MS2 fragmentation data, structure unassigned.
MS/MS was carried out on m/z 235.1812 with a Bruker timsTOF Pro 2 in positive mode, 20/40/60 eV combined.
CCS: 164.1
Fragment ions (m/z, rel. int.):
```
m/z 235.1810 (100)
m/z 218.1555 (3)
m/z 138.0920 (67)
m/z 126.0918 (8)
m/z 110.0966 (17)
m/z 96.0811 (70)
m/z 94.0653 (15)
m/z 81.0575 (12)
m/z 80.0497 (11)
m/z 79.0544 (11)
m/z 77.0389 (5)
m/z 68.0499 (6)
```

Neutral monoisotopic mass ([M+H-2H2O]+): 235.1812 + 35.0139 = 270.1951 Da
Candidate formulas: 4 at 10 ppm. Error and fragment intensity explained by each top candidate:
C14H26N2O3 +2.6 ppm, 100%
C7H23FN8O2 +8.3 ppm, 46%
In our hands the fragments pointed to C14H26N2O3: +2.6 ppm, RDBE 3.
The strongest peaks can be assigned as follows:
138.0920 C8H12NO+, loss of C6H11N
126.0918 C7H12NO+, loss of C7H11N
110.0966 C7H12N+, loss of C7H11NO
96.0811 C6H10N+, loss of C8H13NO
94.0653 C6H8N+, loss of C8H15NO
81.0575 C5H7N+, loss of C9H16NO
80.0497 C5H6N+, loss of C9H17NO
79.0544 C6H7+, loss of C8H16N2O
68.0499 C4H6N+, loss of C10H17NO
Fragment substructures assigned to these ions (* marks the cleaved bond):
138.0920 *C(=O)C(*)N1CCCCCC1
126.0918 *CN(CCC)C(=O)C(*)C
110.0966 *C(*)N1CCCCCC1
96.0811 *N1CCCCCC1
We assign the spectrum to 2-[2-(azepan-1-yl)-N-propylpropanamido]acetic acid, formula C14H26N2O3, SMILES CCCN(CC(=O)O)C(=O)C(C)N1CCCCCC1.
